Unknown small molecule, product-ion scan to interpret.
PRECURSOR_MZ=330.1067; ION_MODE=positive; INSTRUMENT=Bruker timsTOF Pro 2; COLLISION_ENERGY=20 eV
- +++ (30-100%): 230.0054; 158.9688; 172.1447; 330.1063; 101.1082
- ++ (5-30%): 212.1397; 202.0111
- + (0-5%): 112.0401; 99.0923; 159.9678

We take [M+H]+, so the intact neutral weighs 330.1067 - 1.0073 = 329.0994 Da.
Elemental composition C12H19N5O2S2 (+4.3 ppm, RDBE 6), picked from 60 formulas within 10 ppm.
Key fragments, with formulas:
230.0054 C7H8N3O2S2+, loss of C5H12N2
212.1397 C10H18N3O2+, loss of C2H2N2S2
202.0111 C6H8N3OS2+, loss of C6H12N2O
172.1447 C8H18N3O+, loss of C4H2N2OS2
158.9688 C4H3N2OS2+, loss of C8H17N3O
112.0401 C5H6NO2+, loss of C7H14N4S2
101.1082 C5H13N2+, loss of C7H7N3O2S2
Structural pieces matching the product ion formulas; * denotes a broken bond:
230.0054 *C(=O)CN(C)C(=O)CSc1nncs1
212.1397 *CC(=O)N(C)CC(=O)N1CCN(C)CC1
202.0111 *CN(C)C(=O)CSc1nncs1
172.1447 *N(C)CC(=O)N1CCN(C)CC1
Assigned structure O=C(CN(C)C(=O)CSc1nncs1)N1CCN(C)CC1; molecular formula C12H19N5O2S2.
Similar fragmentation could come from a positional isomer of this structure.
